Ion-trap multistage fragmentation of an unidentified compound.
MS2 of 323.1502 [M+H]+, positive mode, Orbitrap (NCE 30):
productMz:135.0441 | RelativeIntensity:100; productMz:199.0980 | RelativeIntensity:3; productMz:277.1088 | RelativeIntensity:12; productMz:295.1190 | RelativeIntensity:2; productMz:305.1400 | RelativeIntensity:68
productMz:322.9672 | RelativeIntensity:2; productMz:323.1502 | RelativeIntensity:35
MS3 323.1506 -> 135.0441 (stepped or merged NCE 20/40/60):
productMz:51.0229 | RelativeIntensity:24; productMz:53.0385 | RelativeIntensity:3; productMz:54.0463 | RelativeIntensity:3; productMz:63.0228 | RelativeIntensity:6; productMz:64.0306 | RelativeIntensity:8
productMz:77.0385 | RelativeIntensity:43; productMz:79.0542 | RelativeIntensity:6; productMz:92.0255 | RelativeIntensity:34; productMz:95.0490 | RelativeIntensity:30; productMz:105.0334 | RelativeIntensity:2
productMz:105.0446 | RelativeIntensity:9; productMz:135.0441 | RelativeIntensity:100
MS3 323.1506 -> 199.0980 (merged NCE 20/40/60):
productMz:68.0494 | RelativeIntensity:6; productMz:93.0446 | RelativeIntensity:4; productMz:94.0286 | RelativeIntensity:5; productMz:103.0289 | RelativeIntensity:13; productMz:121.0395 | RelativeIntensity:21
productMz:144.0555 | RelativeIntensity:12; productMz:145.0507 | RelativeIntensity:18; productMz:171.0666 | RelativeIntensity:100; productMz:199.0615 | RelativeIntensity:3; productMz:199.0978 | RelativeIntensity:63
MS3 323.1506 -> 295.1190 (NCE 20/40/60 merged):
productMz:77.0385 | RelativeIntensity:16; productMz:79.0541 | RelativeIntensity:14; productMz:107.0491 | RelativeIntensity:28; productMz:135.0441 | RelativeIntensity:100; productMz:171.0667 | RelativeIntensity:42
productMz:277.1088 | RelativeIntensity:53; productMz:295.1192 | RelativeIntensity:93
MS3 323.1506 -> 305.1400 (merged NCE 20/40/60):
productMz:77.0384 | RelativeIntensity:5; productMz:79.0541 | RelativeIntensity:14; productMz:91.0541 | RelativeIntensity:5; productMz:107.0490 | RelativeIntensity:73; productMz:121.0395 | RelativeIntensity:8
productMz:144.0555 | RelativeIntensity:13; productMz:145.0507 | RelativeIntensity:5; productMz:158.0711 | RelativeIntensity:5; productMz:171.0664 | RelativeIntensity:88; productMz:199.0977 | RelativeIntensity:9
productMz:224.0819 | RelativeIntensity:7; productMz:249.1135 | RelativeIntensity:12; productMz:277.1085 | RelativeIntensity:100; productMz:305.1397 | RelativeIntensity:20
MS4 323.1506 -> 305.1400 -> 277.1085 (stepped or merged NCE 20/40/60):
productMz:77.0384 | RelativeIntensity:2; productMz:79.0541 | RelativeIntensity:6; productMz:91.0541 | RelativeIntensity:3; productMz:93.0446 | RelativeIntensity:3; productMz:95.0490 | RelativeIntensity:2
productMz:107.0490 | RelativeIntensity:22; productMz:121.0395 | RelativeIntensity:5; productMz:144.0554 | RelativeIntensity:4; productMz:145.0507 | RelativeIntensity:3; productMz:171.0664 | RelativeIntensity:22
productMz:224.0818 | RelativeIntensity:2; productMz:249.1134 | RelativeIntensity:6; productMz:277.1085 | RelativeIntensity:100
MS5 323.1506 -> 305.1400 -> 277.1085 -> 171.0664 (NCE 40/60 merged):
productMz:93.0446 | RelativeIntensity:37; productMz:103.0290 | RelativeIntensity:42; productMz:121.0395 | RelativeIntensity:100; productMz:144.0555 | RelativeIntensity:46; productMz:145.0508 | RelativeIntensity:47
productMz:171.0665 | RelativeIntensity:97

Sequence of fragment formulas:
C18H19N4O2+ -(C10H12N4)-> C8H7O2+
C18H19N4O2+ -(C7H8O2)-> C11H11N4+
C18H19N4O2+ -(C2H4)-> C16H15N4O2+
C18H19N4O2+ -(H2O)-> C18H17N4O+ -(C2H4)-> C16H13N4O+ -(C7H6O)-> C9H7N4+
Deduce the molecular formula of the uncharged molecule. C18H18N4O2. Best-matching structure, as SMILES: COc1ccccc1C(=O)Nc1cccn2nc(C3CCC3)nc12. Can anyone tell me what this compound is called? N-{2-CYCLOBUTYL-[1,2,4]TRIAZOLO[1,5-A]PYRIDIN-8-YL}-2-METHOXYBENZAMIDE.
